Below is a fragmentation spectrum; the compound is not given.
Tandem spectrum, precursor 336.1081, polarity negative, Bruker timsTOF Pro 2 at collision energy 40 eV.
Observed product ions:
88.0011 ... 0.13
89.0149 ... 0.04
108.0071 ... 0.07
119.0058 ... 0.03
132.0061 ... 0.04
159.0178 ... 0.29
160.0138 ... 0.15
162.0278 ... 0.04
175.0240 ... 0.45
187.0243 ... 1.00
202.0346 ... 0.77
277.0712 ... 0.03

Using [M-H]-, the arithmetic 336.1081 + 1.0073 gives 337.1154 Da for M.
Of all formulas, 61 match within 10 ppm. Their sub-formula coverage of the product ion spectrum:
C10H20N5O6P +0.8 ppm, 100%
C15H14F3N5O +1.0 ppm, 100%
C12H15F4N5O2 -2.4 ppm, 100%
C11H16N9O2P -3.2 ppm, 100%
Product-ion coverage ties C15H14F3N5O with C10H20N5O6P; formula assigned as C15H14F3N5O (+1.0 ppm, RDBE 10).
Main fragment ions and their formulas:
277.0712 C13H8F3N4-, loss of C2H5NO
202.0346 C6H3F3N5-, loss of C9H10O
187.0243 C6H2F3N4-, loss of C9H11NO
Interpreted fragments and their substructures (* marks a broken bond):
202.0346 *Nc1ccc2nnc(C(F)(F)F)n2n1
187.0243 *c1ccc2nnc(C(F)(F)F)n2n1
Match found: C15H14F3N5O / COCc1ccccc1CNc1ccc2nnc(C(F)(F)F)n2n1
